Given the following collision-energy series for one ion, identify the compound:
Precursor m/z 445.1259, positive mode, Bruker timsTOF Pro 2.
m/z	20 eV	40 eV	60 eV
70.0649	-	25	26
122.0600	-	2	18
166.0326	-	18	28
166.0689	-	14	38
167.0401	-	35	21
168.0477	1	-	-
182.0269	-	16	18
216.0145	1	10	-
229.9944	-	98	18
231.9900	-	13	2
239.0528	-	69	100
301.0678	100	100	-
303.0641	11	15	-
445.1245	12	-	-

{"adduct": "[M+H]+", "fragments": "301.0678 C12H17N2O3S2+; 229.9944 C8H8NO3S2+; 216.0145 C8H10NO2S2+; 182.0269 C8H8NO2S+; 167.0401 C8H9NOS+; 166.0326 C8H8NOS+; 70.0649 C4H8N+", "formula": "C22H24N2O4S2", "smiles": "O=C(Cc1ccc(S(=O)(=O)N2CCCC2)s1)NCCOc1ccc2ccccc2c1", "name": "N-[2-(naphthalen-2-yloxy)ethyl]-2-[5-(pyrrolidine-1-sulfonyl)thiophen-2-yl]acetamide"}
